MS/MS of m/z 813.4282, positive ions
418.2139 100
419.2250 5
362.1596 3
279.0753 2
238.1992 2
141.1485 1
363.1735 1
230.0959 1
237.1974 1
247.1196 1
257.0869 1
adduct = [2M+Na]+
neutral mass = 395.2209
formula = C23H29N3O3
rdbe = 11
smiles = CC1CCN(C(=O)CNC(=O)C2c3ccccc3C(=O)N2C2CC2)CC12CCC2
instrument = Bruker timsTOF Pro 2
collision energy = 60 eV
